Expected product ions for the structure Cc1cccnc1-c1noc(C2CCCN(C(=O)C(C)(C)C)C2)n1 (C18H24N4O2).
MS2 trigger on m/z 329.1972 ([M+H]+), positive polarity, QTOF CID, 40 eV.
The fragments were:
M/Z | 245.1407 | 228.1150 | 216.1139 | 202.0974 | 188.1191 | 188.0825 | 160.0869 | 135.0559 | 134.0720 | 112.0761 | 92.0497 | 84.0810
relative abundance | 51 | 3 | 19 | 5 | 8 | 17 | 3 | 3 | 100 | 5 | 6 | 16
label | C13H17N4O+ | C13H14N3O+ | C12H14N3O+ | C11H12N3O+ | C11H14N3+ | C10H10N3O+ | C9H10N3+ | C7H7N2O+ | C7H8N3+ | C6H10NO+ | C6H6N+ | C5H10N+
